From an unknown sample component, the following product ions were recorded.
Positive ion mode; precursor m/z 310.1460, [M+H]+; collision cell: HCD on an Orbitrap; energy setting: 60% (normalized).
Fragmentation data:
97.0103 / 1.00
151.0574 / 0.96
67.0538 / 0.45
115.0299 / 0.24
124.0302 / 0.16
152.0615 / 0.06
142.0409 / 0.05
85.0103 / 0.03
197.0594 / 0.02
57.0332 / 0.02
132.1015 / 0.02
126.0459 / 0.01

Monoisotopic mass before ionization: 309.1399
Propose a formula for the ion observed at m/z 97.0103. C5H5S+
Which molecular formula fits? C16H23NO3S
What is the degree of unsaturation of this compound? 6
Suggested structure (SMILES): CN(CC1COCCO1)C(=O)C1(c2cccs2)CCCC1
